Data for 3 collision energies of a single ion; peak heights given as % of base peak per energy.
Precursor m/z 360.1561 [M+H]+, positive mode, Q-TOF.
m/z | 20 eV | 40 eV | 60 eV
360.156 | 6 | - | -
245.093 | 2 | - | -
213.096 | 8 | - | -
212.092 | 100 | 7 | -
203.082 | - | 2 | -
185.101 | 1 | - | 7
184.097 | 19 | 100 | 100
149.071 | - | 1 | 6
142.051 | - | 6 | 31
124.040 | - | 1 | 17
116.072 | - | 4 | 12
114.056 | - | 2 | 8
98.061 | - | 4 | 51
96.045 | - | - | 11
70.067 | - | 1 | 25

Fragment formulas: 184.097 C9H14NO3+, 142.051 C6H8NO3+, 124.040 C6H6NO2+, 116.072 C5H10NO2+, 98.061 C5H8NO+, 96.045 C5H6NO+, 70.067 C4H8N+. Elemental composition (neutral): C18H21N3O5. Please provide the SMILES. C(CCC(=O)N1CCC(C(=O)O)C1)c1nc(-c2ccc(OC)cc2)no1.
